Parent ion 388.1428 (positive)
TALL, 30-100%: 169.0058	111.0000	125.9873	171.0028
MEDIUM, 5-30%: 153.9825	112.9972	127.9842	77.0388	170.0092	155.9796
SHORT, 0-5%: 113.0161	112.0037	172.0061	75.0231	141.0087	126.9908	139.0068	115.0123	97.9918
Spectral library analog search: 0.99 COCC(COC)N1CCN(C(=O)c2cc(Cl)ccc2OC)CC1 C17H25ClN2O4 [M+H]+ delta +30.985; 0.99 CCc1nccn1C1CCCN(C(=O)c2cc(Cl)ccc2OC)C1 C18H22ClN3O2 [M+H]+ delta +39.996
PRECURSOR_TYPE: [M+H]+
Calculate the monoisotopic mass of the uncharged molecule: 387.1350
Candidate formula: C20H22ClN3O3
Which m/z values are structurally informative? 77.0388 = phenyl
In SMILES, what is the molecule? COc1ccc(Cl)cc1C(=O)N1CCC(C(=O)NCc2cccnc2)CC1
MS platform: Bruker timsTOF Pro 2
Energy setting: 60 eV
Collision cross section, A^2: 184.6
